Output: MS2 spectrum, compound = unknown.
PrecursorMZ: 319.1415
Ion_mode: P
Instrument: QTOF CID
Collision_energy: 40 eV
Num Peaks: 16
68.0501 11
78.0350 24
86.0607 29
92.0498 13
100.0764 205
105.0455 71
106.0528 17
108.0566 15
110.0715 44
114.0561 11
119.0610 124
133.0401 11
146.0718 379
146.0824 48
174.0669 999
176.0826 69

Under [M+H]+, neutral M equals 319.1415 - 1.0073 = 318.1342 Da.
Exam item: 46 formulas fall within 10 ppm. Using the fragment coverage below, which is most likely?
C15H18N4O4 +4.5 ppm, 100%
C10H16F2N8O2 -6.9 ppm, 100%
C20H18N2O2 -8.2 ppm, 100%
C11H20FN6O2P -8.5 ppm, 100%
Coverage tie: C15H18N4O4 and C20H18N2O2. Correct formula C15H18N4O4, mass error +4.5 ppm, RDBE 9.
Observed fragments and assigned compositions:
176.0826 C9H10N3O+, loss of C6H9NO3
174.0669 C9H8N3O+, loss of C6H11NO3
146.0824 C6H12NO3+, loss of C9H7N3O
146.0718 C8H8N3+, loss of C7H11NO4
100.0764 C5H10NO+, loss of C10H9N3O3
Q: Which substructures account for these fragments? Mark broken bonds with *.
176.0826 *C(=O)c1cnc2cc(C)nn2c1C
174.0669 *C(=O)c1cnc2cc(C)nn2c1C
146.0824 *N1CCC(OC)(C(=O)O)C1
146.0718 *c1cnc2cc(C)nn2c1C
Output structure Cc1cc2ncc(C(=O)N3CCC(OC)(C(=O)O)C3)c(C)n2n1, formula C15H18N4O4.
